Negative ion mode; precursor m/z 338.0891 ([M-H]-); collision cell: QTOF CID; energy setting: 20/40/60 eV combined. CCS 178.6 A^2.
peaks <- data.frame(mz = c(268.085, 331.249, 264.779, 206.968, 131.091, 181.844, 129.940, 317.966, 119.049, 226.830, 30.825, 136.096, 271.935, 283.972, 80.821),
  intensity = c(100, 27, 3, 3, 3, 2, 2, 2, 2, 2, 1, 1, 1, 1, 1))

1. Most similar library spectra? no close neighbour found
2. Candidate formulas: C13H17ClF3N3O2 (+0.7 ppm), C9H18F4N3O4P (-2.2 ppm), C10H18ClN5O6 (+5.4 ppm); 70 CHNOPSFCl formulas within 10 ppm
3. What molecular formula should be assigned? C13H17ClF3N3O2
4. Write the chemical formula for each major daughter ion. 268.085 C10H14ClF3N3-
5. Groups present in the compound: amide; alcohol; pyrimidine; trifluoromethyl; aryl chloride
6. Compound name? 5-chloro-2-(propan-2-yl)-N-(1,1,1-trifluoro-2-hydroxypentan-3-yl)pyrimidine-4-carboxamide
7. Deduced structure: CCC(NC(=O)c1nc(C(C)C)ncc1Cl)C(O)C(F)(F)F
